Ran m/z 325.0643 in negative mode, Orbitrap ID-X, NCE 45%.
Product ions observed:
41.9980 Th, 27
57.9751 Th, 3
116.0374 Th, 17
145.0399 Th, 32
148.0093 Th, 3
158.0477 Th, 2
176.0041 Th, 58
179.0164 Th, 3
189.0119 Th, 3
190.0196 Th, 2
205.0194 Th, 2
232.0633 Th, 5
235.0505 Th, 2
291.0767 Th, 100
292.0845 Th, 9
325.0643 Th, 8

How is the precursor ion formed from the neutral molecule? [M-H]-. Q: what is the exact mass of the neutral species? 326.0725. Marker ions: 41.9980 = cyanate. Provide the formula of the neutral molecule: C17H14N2O3S. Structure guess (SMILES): COC(=O)c1ccc(CSc2nc(=O)c3ccccc3[nH]2)cc1.
